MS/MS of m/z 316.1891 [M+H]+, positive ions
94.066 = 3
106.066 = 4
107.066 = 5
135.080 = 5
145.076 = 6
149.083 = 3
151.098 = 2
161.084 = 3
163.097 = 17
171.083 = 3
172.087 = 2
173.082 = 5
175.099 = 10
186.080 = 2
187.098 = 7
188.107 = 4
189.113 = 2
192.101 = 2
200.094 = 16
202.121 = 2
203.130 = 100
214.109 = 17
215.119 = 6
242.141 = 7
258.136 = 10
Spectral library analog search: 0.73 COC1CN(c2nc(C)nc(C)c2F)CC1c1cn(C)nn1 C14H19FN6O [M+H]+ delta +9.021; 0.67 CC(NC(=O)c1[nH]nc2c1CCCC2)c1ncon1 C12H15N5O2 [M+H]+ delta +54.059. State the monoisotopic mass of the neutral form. 315.1808. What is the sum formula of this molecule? C15H21N7O. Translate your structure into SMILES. COC1CN(c2cc(NC3CC3)ncn2)CC1c1cn(C)nn1. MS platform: Bruker timsTOF Pro 2. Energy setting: 40 eV. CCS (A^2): 180.7.
